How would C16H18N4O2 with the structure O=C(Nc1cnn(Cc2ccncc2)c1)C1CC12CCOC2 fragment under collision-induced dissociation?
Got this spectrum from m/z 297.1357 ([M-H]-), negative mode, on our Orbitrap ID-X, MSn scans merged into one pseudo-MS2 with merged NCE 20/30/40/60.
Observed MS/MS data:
m/z = 41.0031; 65.0145; 81.0331; 92.0255; 93.0344; 108.0203; 123.0447; 146.0722; 147.0801; 158.0719; 174.0672; 175.0749; 205.0856; 267.1245; 297.1343
intensity = 5; 6; 86; 8; 9; 83; 8; 8; 7; 10; 17; 28; 49; 30; 100
ion = C2HO-; C3HN2-; C3H3N3-; C4H2N3-; C6H5O-; C4H2N3O-; C7H7O2-; C8H8N3-; C8H9N3-; C9H8N3-; C9H8N3O-; C9H9N3O-; C10H11N3O2-; C15H15N4O-; C16H17N4O2-
